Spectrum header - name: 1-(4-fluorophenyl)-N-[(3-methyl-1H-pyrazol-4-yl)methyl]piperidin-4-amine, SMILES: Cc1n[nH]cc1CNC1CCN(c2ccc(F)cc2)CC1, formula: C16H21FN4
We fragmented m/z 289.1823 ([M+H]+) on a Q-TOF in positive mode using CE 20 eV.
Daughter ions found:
30-100%: 95.0604 [C5H7N2+] 178.1033 [C11H13FN+] 195.1298 [C11H16FN2+]
5-30%: 289.1823 [C16H22FN4+]
Collision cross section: 168.8
